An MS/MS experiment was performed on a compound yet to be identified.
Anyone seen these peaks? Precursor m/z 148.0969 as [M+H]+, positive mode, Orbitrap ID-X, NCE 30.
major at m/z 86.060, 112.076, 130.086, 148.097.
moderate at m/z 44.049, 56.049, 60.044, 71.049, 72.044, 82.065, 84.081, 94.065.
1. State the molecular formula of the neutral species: C6H13NO3
2. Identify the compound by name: Fagomine
3. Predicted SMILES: OC1CCNC(CO)C1O
